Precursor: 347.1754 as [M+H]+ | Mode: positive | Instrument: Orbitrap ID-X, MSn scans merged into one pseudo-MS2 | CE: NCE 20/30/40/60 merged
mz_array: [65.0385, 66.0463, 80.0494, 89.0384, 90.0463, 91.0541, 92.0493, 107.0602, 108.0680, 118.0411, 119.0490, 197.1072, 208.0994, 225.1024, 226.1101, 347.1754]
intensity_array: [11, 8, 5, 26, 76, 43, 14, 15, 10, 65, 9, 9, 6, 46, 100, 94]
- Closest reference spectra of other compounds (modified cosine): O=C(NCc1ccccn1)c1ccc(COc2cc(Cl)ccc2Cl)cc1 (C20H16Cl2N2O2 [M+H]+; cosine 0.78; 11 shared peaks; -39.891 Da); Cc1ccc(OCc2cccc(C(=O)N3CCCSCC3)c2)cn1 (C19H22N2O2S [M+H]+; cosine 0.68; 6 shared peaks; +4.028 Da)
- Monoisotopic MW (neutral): 346.1681
- Candidate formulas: C22H22N2O2 (0.0 ppm), C14H26N4O4S (+1.9 ppm), C12H28F2N4OS2 (+2.5 ppm), C16H28Cl2N4 (-2.8 ppm); 25 CHNOPSFCl formulas within 5 ppm
- Molecular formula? C22H22N2O2
- Which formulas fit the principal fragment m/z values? 226.1101 C14H14N2O+, 225.1024 C14H13N2O+, 118.0411 C8H6O+, 107.0602 C6H7N2+, 92.0493 C6H6N+, 91.0541 C7H7+, 90.0463 C7H6+, 89.0384 C7H5+
- Lost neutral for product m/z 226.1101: C8H9O
- How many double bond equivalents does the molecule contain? 13
- Key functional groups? amide, benzene ring, pyridine
- Top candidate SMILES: Cc1ccc(OCc2ccc(C(=O)NCc3cccnc3)cc2)cc1C
